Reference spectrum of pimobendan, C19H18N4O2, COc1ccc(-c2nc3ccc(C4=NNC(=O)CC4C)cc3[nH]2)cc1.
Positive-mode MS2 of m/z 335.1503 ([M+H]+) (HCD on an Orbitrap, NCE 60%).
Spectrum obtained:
mz: [207.079, 220.099, 224.094, 235.074, 248.094, 249.102, 250.097, 263.118, 276.102, 277.109, 291.124, 292.132, 304.096, 319.119, 320.127, 335.150]
abundance: [10, 2, 31, 6, 2, 30, 33, 14, 5, 4, 23, 21, 6, 100, 5, 5]
